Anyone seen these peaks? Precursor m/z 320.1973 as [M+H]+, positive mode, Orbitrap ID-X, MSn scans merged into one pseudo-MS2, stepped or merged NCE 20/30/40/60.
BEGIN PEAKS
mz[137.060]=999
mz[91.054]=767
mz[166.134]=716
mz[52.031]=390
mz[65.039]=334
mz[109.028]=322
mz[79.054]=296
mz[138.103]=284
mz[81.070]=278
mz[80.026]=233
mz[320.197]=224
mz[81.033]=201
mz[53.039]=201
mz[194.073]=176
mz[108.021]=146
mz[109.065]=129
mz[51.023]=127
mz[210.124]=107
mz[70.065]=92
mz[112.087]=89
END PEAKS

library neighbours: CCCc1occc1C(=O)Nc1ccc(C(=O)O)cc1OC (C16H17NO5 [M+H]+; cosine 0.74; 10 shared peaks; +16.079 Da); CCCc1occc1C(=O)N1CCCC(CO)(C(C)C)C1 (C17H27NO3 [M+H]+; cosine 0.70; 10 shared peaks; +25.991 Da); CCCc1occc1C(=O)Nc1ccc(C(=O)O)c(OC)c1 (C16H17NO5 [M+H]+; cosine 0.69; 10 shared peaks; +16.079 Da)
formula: C17H25N3O3
precursor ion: C17H26N3O3+
fragments: 166.134 C9H16N3+; 137.060 C8H9O2+; 91.054 C7H7+
smiles: C(C)Cc1occc1C(=O)N1CCC(N2CCCNC2=O)CC1
